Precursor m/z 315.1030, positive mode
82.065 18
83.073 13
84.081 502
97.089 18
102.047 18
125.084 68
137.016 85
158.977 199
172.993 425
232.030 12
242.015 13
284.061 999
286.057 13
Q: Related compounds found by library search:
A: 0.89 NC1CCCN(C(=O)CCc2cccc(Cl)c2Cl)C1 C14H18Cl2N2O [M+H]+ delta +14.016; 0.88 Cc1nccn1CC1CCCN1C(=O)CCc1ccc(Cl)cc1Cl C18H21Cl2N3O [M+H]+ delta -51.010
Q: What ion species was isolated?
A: [M+H]+
Q: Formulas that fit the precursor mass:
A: C15H20Cl2N2O (+1.4 ppm), C13H18F4O2S (-2.0 ppm), C11H20F2N2O2S2 (+7.3 ppm), C10H17ClF6N2 (-8.7 ppm), C12H24Cl2N2OS (-9.3 ppm); 63 CHNOPSFCl formulas within 10 ppm
Q: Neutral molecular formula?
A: C15H20Cl2N2O
Q: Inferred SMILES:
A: CNCC1CCCN1C(=O)CCc1cccc(Cl)c1Cl
Q: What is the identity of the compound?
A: 3-(2,3-dichlorophenyl)-1-{2-[(methylamino)methyl]pyrrolidin-1-yl}propan-1-one
Q: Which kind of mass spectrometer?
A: Bruker timsTOF Pro 2
Q: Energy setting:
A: 40 eV
Q: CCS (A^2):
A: 163.3
